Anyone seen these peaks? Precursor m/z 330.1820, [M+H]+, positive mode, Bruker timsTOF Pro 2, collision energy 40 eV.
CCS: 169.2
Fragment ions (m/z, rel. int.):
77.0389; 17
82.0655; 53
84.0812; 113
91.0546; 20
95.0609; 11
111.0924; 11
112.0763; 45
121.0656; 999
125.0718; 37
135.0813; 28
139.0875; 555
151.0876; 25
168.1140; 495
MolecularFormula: C18H23N3O3
Functional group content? amide; methoxy; benzene ring; piperidine
What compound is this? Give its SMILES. COc1ccc(CCC(=O)N2CCCC(c3nc(C)no3)C2)cc1
